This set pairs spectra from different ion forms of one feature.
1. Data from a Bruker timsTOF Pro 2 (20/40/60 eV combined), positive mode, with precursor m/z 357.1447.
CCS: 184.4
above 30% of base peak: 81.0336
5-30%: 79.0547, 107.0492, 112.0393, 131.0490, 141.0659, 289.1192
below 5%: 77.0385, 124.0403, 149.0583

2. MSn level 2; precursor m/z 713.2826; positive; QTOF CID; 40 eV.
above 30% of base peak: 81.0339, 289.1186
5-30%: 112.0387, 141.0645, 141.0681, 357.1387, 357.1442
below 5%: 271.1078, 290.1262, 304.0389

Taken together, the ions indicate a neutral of 356.1374 from 357.1447 as [M+H]+; 356.1377 from 713.2826 as [2M+H]+.
Identify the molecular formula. C19H20N2O5. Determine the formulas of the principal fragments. from the [M+H]+ precursor, 289.1192 C15H17N2O4+; 141.0659 C6H9N2O2+; 112.0393 C5H6NO2+; 107.0492 C7H7O+; 81.0336 C5H5O+. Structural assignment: O=C(O)CC(NC(=O)C1CC(=O)N(Cc2ccco2)C1)c1ccccc1.
